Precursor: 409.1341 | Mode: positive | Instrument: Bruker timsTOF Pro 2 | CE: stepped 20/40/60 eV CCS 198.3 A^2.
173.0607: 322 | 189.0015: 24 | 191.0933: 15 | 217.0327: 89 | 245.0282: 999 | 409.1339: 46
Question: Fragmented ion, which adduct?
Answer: [M+H]+
Question: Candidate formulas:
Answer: C16H24O12 (+0.1 ppm), C21H20N4O3S (+3.0 ppm), C11H21ClF4N8S (+8.3 ppm), C22H23ClF2O3 (-8.7 ppm); 197 CHNOPSFCl formulas within 10 ppm
Question: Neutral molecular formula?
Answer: C21H20N4O3S
Question: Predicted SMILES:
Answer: O=C(c1ccc(-c2ccc3c(c2)OCCO3)s1)N1CCN(c2ncccn2)CC1
